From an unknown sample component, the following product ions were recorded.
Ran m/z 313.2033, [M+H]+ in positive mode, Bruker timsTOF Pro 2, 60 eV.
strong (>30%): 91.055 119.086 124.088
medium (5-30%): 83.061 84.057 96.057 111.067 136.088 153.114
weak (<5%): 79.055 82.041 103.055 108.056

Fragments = 153.114 C7H13N4+; 136.088 C7H10N3+; 124.088 C6H10N3+; 119.086 C9H11+; 84.057 C3H6N3+
Formula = C18H24N4O
Smiles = CC(C)(CC(=O)NCCc1nncn1C1CC1)c1ccccc1
Name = N-[2-(4-cyclopropyl-4H-1,2,4-triazol-3-yl)ethyl]-3-methyl-3-phenylbutanamide
